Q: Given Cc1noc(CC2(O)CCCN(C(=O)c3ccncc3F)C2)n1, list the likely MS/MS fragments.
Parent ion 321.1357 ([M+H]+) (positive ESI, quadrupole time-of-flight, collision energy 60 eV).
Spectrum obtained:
mz=69.013 int=13 / mz=76.018 int=20 [C5H2N+] / mz=96.024 int=100 [C5H3FN+] / mz=96.081 int=3 [C6H10N+] / mz=98.040 int=17 [C5H5FN+] / mz=124.020 int=85 [C6H3FNO+]
